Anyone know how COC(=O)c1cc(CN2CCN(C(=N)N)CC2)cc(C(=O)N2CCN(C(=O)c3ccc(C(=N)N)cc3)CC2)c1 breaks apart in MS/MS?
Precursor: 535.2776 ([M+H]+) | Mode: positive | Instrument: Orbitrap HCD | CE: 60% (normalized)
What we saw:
abundant	147.055 [C8H7N2O+]	177.055 [C10H9O3+]
less abundant	84.068 [C4H8N2+]	85.076 [C4H9N2+]	119.049 [C8H7O+]	119.060 [C7H7N2+]	192.066 [C10H10NO3+]
low abundance	86.071 [C3H8N3+]
